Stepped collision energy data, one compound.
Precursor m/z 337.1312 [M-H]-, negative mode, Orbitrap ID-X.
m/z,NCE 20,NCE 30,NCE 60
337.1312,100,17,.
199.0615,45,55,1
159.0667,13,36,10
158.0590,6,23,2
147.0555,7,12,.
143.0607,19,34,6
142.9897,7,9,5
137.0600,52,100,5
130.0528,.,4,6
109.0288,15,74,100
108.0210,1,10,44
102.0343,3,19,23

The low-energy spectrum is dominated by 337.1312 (C18H17N4O3-), the high-energy spectrum by 109.0288 (C6H5O2-).
Formula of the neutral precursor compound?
C18H18N4O3
Inferred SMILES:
CCOc1ccccc1OCC(=O)NN=C1N=C(N)c2ccccc21
